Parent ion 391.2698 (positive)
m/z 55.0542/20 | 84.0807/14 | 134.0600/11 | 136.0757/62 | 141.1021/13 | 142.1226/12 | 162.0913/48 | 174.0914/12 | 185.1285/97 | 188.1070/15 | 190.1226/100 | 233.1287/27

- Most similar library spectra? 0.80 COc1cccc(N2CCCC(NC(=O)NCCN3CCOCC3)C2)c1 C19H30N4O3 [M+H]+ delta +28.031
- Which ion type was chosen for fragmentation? [M+H]+
- Which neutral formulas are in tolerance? C16H35ClN8O (+0.7 ppm), C21H34N4O3 (-1.5 ppm), C14H31FN10O2 (+2.5 ppm); 13 CHNOPSFCl formulas within 5 ppm
- Chemical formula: C21H34N4O3
- Informative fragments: 84.0807 = tetrahydropyridinium (piperidine type)
- Top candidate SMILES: C1(C)(C)CN(CCNC(=O)NC2CCN(c3ccccc3OC)CC2)CCO1
- Which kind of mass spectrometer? Orbitrap ID-X
- CE: 60% (normalized)
